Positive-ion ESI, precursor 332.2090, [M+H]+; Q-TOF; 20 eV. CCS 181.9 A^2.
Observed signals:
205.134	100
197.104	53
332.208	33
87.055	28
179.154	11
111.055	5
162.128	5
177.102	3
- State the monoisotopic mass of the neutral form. 331.2008
- Precursor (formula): C17H26N5O2+
- Exercise: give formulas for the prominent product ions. 205.134 C12H17N2O+; 197.104 C8H13N4O2+; 179.154 C11H19N2+; 111.055 C5H7N2O+; 87.055 C3H7N2O+
- Calculated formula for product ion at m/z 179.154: C11H19N2+
- Elemental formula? C17H25N5O2
- RDB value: 8
- Which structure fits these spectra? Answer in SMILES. C(C)N(CCNC(=O)NCCc1nc(C)no1)c1cccc(C)c1
